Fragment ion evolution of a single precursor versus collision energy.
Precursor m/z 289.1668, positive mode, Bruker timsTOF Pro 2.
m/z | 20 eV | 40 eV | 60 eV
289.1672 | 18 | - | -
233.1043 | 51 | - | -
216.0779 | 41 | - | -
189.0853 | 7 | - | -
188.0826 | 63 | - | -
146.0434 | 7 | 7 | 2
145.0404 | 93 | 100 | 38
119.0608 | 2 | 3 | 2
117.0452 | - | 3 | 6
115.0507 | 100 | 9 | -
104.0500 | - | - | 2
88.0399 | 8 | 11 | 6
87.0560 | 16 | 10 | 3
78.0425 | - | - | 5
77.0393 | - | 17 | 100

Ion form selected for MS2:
[M+H]+
Elemental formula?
C15H20N4O2
SMILES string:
CN(CC(=O)NC(C)(C)C)c1nc(-c2ccccc2)no1
